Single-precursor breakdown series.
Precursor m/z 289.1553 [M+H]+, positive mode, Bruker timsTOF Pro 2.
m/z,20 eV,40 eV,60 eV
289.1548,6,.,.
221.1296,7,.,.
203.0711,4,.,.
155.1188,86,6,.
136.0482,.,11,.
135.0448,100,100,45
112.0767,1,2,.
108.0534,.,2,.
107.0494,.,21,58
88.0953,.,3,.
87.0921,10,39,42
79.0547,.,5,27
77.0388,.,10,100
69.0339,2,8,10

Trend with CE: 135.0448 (C8H7O2+) dominant early, 77.0388 (C6H5+) dominant late.
Note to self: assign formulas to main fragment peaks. 155.1188 C8H15N2O+; 135.0448 C8H7O2+; 107.0494 C7H7O+; 87.0921 C4H11N2+; 79.0547 C6H7+; 77.0388 C6H5+. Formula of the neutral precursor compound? C16H20N2O3. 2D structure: Cc1ccc(O)c(C(=O)N2CCN(C(=O)C3CC3)CC2)c1. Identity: 2-(4-cyclopropanecarbonylpiperazine-1-carbonyl)-4-methylphenol.
